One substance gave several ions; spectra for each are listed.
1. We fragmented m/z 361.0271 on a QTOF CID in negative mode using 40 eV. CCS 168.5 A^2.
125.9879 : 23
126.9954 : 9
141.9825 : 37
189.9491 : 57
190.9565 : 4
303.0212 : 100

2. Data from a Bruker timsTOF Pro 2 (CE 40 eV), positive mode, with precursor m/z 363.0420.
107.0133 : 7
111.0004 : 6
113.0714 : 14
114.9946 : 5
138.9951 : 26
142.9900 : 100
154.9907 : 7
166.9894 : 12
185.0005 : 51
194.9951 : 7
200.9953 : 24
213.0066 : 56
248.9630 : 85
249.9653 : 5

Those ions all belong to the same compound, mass 362.0344 from 361.0271 as [M-H]-; 362.0347 from 363.0420 as [M+H]+.
Identify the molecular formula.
C13H15ClN2O6S
For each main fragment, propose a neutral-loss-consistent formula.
from the [M+H]+ precursor, 248.9630 C8H6ClO5S+, 185.0005 C8H6ClO3+, 166.9894 C8H4ClO2+, 138.9951 C7H4ClO+, 113.0714 C5H9N2O+
Q: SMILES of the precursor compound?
CC1CN(S(=O)(=O)c2ccc(OCC(=O)O)c(Cl)c2)CC(=O)N1
